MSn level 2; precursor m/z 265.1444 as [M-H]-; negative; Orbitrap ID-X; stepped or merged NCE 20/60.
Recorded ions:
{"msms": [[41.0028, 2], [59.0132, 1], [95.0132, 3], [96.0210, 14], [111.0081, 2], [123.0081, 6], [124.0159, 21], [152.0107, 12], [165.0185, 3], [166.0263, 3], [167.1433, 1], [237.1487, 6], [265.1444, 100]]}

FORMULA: C15H22O4
NAME: Homoembelin
SMILES: CCCCCCCCCC1=C(O)C(=O)C=C(O)C1=O
